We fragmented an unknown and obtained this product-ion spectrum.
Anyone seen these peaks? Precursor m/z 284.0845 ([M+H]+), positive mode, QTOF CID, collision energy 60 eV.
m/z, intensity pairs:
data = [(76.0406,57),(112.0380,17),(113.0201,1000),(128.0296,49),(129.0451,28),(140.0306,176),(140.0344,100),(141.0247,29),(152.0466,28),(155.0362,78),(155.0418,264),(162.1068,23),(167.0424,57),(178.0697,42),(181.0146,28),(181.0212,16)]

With [M+H]+ as the ion type, we get M = 284.0845 - 1.0073 = 283.0772.
Of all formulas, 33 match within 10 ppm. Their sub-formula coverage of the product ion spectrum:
C12H11F2N3O3 +1.3 ppm, 95%
C8H18N3O4PS +5.9 ppm, 94%
C12H14FN3O2S -6.5 ppm, 93%
C7H14FN5O4S +7.7 ppm, 94%
Candidate C12H11F2N3O3 preferred (+1.3 ppm, RDBE 8); candidates such as C8H18N3O4PS achieve the same coverage only with more heteroatom kinds.
Interpreting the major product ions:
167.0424 C8H5F2N2+, loss of C4H7NO3
155.0418 C7H5F2N2+, loss of C5H7NO3
113.0201 C6H3F2+, loss of C6H9N3O3
76.0406 C2H6NO2+, loss of C10H6F2N2O
Give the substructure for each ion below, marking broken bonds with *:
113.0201 *c1cc(F)cc(F)c1
76.0406 *NC(=O)CO
With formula C12H11F2N3O3, the structure that explains the spectrum is O=C(CO)NCCc1nc(-c2cc(F)cc(F)c2)no1.
